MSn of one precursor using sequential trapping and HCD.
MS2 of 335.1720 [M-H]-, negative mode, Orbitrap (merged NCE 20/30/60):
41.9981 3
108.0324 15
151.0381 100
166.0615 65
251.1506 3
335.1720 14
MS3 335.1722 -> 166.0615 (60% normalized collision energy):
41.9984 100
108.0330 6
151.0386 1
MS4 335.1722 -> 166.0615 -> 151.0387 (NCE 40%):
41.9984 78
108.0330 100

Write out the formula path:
C16H23N4O4- -(C9H15NO2)-> C7H8N3O2- -(CH3)-> C6H5N3O2-
{"formula": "C16H24N4O4", "smiles": "COc1ncc(NC(=O)NC2CC(C)(C)OC2(C)C)cc1C(N)=O"}
